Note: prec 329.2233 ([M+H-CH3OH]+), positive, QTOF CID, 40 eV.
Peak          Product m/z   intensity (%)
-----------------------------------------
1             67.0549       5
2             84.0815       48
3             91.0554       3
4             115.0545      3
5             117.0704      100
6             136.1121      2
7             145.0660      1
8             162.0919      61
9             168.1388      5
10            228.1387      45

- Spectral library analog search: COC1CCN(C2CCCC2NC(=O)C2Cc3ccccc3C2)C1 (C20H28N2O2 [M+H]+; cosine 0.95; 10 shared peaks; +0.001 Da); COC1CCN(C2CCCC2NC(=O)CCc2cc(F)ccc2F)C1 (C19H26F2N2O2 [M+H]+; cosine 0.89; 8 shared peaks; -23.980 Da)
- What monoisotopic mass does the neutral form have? 360.2413
- Anyone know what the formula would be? C21H32N2O3
- In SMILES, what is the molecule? O(C)c1ccccc1C(C)(C)NC(=O)CC1(N2CCOCC2)CCCC1
